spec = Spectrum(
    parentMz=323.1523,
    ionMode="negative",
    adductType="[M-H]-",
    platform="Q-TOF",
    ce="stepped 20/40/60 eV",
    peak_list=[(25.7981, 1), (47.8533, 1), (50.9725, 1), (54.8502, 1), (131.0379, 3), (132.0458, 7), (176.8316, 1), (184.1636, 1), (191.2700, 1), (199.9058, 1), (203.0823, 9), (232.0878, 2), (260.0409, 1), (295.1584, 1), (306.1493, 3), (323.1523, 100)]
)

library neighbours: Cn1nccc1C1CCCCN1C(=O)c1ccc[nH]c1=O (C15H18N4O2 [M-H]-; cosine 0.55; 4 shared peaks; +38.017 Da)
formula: C18H20N4O2
smiles: CCNC(=O)c1ccc(C)c(NC(=O)c2ccnc(C3CC3)n2)c1
